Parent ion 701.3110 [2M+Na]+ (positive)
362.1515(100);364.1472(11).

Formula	C16H25N3O3S
Precursor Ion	C32H50N6NaO6S2+
Instrument	Bruker timsTOF Pro 2
Collision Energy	20 eV
Ccs	262.4
